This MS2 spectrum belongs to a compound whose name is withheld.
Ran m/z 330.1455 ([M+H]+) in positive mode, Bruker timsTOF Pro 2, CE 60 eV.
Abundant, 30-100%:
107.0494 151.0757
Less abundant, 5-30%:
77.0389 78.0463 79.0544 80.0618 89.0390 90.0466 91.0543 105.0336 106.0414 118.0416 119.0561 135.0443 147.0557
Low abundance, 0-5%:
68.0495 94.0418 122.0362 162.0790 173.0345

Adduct [M+H]+ -> M = 330.1455 - 1.0073 = 329.1382 Da
formula_candidates=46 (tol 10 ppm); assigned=C17H19N3O4; error=+2.0 ppm; rdbe=10
Assign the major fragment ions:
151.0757 C9H11O2+, loss of C8H9N3O2
135.0443 C8H7O2+, loss of C9H13N3O2
107.0494 C7H7O+, loss of C10H13N3O3; hydroxybenzyl
105.0336 C7H5O+, loss of C10H15N3O3
91.0543 C7H7+, loss of C10H13N3O4; benzyl/tropylium
90.0466 C7H6+, loss of C10H14N3O4
79.0544 C6H7+, loss of C11H13N3O4
Explained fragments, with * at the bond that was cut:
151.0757 *Cc1ccc(OC)c(OC)c1
135.0443 *c1ccc(OC)c(OC)c1
Output: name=3-[(3,4-dimethoxyphenyl)methyl]-5-[(3,5-dimethyl-1,2-oxazol-4-yl)methyl]-1,2,4-oxadiazole; formula=C17H19N3O4; smiles=COc1ccc(Cc2noc(Cc3c(C)noc3C)n2)cc1OC
